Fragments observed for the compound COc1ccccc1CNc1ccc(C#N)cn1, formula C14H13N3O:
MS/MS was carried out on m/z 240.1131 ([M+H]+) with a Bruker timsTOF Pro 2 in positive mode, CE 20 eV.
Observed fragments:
mass/charge | 91.055 | 93.070 | 121.065 | 132.056
Rel. Int. | 23 | 7 | 100 | 13
ann | C7H7+ | C7H9+ | C8H9O+ | C7H6N3+
Ion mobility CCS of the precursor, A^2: 155.6
